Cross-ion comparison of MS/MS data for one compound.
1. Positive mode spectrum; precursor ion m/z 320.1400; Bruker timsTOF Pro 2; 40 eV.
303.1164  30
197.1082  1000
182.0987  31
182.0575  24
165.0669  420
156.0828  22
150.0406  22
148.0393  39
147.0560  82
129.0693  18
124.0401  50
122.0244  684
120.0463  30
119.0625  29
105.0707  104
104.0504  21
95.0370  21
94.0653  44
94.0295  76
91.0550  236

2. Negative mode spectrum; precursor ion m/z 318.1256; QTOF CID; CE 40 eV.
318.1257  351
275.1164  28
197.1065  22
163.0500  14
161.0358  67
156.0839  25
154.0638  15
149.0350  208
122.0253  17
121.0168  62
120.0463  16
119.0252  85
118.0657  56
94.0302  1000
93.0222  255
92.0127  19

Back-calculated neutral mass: 319.1327 from 320.1400 as [M+H]+, 319.1329 from 318.1256 as [M-H]-.
1. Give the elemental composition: C19H17N3O2
2. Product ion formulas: from the [M+H]+ precursor, 197.1082 C13H13N2+; 165.0669 C8H9N2O2+; 147.0560 C8H7N2O+; 122.0244 C6H4NO2+; 91.0550 C7H7+
3. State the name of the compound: 5-{1-phenyl-1H,2H,3H,4H-pyrrolo[1,2-a]pyrazine-2-carbonyl}pyridin-2-ol
4. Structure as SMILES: O=C(c1ccc(O)nc1)N1CCn2cccc2C1c1ccccc1
